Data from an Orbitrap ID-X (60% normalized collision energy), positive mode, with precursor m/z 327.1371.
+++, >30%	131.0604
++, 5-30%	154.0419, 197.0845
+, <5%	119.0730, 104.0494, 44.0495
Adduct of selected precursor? [M+H]+. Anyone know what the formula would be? C18H19ClN4. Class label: Diazinanes / Piperazines. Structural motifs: tertiary amine; aniline nitrogen; benzene ring; pyridine; piperazine; aryl chloride. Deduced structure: Clc1ccc(N2CCN(Cc3c[nH]c4ncccc34)CC2)cc1.
